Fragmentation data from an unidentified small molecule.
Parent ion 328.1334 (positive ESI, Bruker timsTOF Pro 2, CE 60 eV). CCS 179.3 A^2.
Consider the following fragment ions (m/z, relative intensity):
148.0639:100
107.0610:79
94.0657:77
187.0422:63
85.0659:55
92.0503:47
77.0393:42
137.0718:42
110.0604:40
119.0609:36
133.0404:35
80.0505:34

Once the [M+H]+ adduct is accounted for, M = 328.1334 - 1.0073 = 327.1261 Da.
Mass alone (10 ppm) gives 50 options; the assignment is C14H21N3O4S, error +2.6 ppm, RDBE 6.
Working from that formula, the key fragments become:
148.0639 C8H8N2O+, loss of C6H14NO3S
94.0657 C6H8N+, loss of C8H14N2O4S
92.0503 C6H6N+, loss of C8H16N2O4S
85.0659 C5H9O+, loss of C9H13N3O3S
77.0393 C6H5+, loss of C8H17N3O4S; phenyl
Assign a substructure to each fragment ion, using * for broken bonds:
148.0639 *C(=O)Nc1cc(*)ccc1NC
85.0659 *C1(OC)CCC1
The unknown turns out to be 2-(1-methoxycyclobutyl)-N-[2-(methylamino)-5-sulfamoylphenyl]acetamide; its formula is C14H21N3O4S and its SMILES is C1(CC(=O)Nc2cc(S(N)(=O)=O)ccc2NC)(OC)CCC1.
